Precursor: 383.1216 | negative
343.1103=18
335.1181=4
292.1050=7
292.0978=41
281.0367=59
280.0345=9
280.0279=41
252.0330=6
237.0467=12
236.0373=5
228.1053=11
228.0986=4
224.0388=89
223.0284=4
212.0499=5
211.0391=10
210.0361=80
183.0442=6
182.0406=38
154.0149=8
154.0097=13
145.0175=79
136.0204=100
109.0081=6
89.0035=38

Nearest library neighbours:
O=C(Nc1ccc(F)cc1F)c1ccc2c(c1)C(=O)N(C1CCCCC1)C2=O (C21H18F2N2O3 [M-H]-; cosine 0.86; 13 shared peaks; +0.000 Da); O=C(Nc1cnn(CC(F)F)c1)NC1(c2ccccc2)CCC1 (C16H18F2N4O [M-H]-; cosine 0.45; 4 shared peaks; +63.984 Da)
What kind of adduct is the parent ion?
[M-H]-
Mass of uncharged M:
384.1285
Which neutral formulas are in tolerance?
C21H18F2N2O3 (+0.9 ppm), C15H24Cl2F2N4O (-1.7 ppm), C11H21F5N4O3S (+8.9 ppm); 133 CHNOPSFCl formulas within 10 ppm
Which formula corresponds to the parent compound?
C21H18F2N2O3
For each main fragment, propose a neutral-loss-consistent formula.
343.1103 C21H15N2O3-, 335.1181 C20H16FN2O2-, 281.0367 C15H6FN2O3-, 237.0467 C14H6FN2O-, 210.0361 C13H5FNO-, 182.0406 C12H5FN-, 145.0175 C8H3NO2-, 136.0204 C7H3FNO-
Assigned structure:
O=C(Nc1cc(F)ccc1F)c1ccc2c(c1)C(=O)N(C1CCCCC1)C2=O
Instrument:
Bruker timsTOF Pro 2
Collision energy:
60 eV
CCS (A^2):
196.1
